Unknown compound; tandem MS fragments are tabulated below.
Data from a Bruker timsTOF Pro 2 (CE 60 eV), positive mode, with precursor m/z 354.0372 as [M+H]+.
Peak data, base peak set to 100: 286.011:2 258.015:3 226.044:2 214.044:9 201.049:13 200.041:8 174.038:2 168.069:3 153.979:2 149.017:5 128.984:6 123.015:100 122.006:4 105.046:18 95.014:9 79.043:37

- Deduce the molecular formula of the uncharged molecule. C17H11N3O2S2
- SMILES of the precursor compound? O=C(Nc1sc(-c2cccnc2)nc1-c1cccs1)c1ccco1
